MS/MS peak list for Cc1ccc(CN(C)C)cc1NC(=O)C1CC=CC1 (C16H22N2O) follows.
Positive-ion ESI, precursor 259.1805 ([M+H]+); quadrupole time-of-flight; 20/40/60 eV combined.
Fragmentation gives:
65.0389 (3, C5H5+), 67.0543 (17, C5H7+), 77.0387 (7, C6H5+), 80.0499 (3, C5H6N+), 91.0545 (10, C7H7+), 93.0701 (12, C7H9+), 95.0491 (2, C6H7O+), 103.0547 (4, C8H7+), 120.0812 (92, C8H10N+), 214.1236 (100, C14H16NO+), 259.1819 (18, C16H23N2O+)
